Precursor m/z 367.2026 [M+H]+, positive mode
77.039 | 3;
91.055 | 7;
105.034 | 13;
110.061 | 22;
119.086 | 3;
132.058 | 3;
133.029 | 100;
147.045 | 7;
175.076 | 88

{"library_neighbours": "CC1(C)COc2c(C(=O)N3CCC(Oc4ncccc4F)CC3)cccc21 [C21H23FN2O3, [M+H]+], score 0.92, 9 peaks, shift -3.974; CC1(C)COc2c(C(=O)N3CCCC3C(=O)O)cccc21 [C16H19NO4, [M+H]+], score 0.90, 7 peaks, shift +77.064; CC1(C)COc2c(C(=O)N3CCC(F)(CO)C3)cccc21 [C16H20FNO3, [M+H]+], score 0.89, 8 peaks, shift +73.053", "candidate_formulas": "C22H26N2O3 (+2.7 ppm), C13H31N6O2PS (-3.7 ppm), C14H31ClN6OS (-4.2 ppm); 49 CHNOPSFCl formulas within 10 ppm", "formula": "C22H26N2O3", "diagnostic_ions": "105.034 = benzoyl; 77.039 = phenyl", "smiles": "Cc1cnccc1OC1CCN(C(=O)c2cccc3c2OCC3(C)C)CC1", "name": "4-{[1-(3,3-dimethyl-2,3-dihydro-1-benzofuran-7-carbonyl)piperidin-4-yl]oxy}-3-methylpyridine", "instrument": "Bruker timsTOF Pro 2", "collision_energy": "60 eV", "ccs": "200.2"}
